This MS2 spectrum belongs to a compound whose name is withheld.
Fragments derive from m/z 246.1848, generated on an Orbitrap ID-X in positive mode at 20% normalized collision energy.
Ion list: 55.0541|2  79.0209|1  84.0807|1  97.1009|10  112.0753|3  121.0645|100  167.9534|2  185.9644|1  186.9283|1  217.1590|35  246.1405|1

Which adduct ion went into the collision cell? [M+H-H2O]+. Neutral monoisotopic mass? 263.1885. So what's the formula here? C16H25NO2. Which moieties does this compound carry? alcohol, primary amine, benzene ring. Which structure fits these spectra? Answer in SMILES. NCCC(O)c1cccc(OCC2CCCCC2)c1. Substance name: Emixustat.
